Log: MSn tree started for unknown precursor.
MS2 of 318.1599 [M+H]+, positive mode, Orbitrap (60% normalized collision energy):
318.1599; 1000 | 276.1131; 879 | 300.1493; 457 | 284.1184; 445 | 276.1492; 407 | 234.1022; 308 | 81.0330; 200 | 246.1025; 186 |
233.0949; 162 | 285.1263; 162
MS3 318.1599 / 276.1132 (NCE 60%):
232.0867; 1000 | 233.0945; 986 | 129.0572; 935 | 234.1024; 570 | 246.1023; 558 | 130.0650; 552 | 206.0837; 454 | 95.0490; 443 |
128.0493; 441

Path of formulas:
C20H20N3O+, minus C3H6 gives C17H14N3O+
formula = C20H19N3O
smiles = CC1(C)CC(=O)c2c(nn(-c3ccccc3)c2-c2cccnc2)C1
name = 6,6-dimethyl-2-phenyl-3-(3-pyridinyl)-2,5,6,7-tetrahydro-4H-indazol-4-one
